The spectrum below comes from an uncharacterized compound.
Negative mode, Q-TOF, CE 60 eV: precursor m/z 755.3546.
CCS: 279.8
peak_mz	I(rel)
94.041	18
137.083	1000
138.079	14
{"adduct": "[2M-H]-", "neutral_mass": "378.1804", "precursor_ion": "C40H43N12O4-", "fragments": "137.083 C6H9N4-", "formula": "C20H22N6O2", "smiles": "Cc1cccc(Oc2ccc(NC(=O)N3CCC(c4nnc[nH]4)C3)cn2)c1C"}
